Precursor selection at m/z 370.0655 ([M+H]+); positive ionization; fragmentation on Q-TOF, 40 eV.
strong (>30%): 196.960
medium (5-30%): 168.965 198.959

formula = C16H20BrNO4
smiles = c1c(C(=O)N(CCC(=O)O)C2CCOCC2)ccc(C)c1Br
